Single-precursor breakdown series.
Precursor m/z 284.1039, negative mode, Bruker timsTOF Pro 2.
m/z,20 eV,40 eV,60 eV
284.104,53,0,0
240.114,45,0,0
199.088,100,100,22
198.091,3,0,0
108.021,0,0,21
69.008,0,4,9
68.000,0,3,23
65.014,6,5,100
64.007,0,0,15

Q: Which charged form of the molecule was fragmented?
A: [M-H]-
Q: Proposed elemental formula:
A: C15H15N3O3
Q: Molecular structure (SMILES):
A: C1Cc2ccccc2C1(C)C(=O)Nc1cc(C(=O)O)[nH]n1
